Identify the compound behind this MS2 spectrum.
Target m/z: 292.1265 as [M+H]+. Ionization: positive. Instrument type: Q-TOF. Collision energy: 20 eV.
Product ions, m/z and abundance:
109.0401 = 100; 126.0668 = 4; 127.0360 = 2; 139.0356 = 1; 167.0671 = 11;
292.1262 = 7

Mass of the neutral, [M+H]+ basis: 292.1265 - 1.0073 = 291.1192 Da
Mass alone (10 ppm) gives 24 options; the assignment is C15H15F2N3O, error +3.1 ppm, RDBE 9.
With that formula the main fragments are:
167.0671 C10H9F2+, loss of C5H7N3O
126.0668 C5H8N3O+, loss of C10H8F2
109.0401 C5H5N2O+, loss of C10H11F2N
Record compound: N-{[1-(2,4-difluorophenyl)cyclopropyl]methyl}-1-methyl-1H-pyrazole-4-carboxamide [C15H15F2N3O] Cn1cc(C(=O)NCC2(c3ccc(F)cc3F)CC2)cn1
